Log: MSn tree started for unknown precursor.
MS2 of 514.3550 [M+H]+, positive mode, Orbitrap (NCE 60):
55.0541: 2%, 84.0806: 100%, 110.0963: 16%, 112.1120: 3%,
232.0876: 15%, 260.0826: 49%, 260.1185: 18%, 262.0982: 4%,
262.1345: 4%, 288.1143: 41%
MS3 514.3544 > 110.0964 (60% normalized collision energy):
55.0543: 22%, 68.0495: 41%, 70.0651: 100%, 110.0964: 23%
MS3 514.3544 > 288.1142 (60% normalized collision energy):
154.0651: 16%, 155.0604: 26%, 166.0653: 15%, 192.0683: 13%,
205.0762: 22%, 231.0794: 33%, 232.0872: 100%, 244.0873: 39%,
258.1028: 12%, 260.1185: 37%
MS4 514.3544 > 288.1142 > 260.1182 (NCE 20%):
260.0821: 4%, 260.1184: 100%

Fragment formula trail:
C32H44N5O+ -(C25H32N4O)-> C7H12N+
C32H44N5O+ -(C14H30N2)-> C18H14N3O+ -(CO)-> C17H14N3+
Give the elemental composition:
C32H43N5O
Translate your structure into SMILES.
n12cc(C(=O)N(CCC(C)C)CCC(C)C)ccc1nc(-c1ccc(C#N)cc1)c2CCCN1CCCC1
